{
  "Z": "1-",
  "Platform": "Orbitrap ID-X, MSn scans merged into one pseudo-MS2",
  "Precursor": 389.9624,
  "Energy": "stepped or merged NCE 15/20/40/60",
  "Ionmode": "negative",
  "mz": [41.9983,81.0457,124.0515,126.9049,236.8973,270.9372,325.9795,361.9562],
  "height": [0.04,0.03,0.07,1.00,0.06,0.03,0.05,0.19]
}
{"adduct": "[M-H]-", "formula": "C11H11ClIN5O", "fragments": "236.8973 C6H3ClI-; 126.9049 I-; 41.9983 CNO-", "diagnostic_ions": "126.9049 = iodide; 41.9983 = cyanate", "smiles": "CCCn1nnc(NC(=O)c2cc(I)ccc2Cl)n1"}
